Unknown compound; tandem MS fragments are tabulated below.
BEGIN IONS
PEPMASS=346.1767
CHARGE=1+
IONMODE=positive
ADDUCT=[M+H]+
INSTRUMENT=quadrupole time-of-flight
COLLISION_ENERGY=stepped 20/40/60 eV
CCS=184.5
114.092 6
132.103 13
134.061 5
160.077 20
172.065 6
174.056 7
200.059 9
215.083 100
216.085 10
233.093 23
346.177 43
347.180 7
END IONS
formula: C18H23N3O4
smiles: COc1cccc(-c2nc(C(=O)N3CC(OC)CC3CO)c(C)[nH]2)c1
name: [(2S,4R)-4-methoxy-1-[2-(3-methoxyphenyl)-5-methyl-1H-imidazole-4-carbonyl]pyrrolidin-2-yl]methanol
